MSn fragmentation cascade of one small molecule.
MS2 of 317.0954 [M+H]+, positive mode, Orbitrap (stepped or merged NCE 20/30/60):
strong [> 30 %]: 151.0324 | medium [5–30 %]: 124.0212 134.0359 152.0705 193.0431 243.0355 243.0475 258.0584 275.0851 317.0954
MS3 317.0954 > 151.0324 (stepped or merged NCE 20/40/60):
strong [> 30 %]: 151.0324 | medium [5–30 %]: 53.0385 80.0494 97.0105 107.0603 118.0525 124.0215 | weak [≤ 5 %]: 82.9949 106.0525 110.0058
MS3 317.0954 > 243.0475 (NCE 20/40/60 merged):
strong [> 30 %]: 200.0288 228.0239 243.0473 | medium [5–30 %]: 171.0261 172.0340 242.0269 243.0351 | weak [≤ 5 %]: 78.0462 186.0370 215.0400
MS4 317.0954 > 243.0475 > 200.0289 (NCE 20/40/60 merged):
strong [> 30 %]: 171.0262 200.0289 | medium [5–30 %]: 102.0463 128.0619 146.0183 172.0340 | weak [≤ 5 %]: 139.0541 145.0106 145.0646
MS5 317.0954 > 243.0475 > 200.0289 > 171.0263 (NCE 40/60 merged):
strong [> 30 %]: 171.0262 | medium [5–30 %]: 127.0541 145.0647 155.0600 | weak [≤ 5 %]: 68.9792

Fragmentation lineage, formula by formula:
C16H17N2O3S+ -(C9H10O3)-> C7H7N2S+
C16H17N2O3S+ -(C2H6N2O)-> C14H11O2S+ -(C2H3O)-> C12H8OS+ -(CHO)-> C11H7S+
Question: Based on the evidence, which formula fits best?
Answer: C16H16N2O3S
Question: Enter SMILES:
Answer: COc1ccc(C2CC(c3ccsc3)=NN2C(C)=O)cc1O
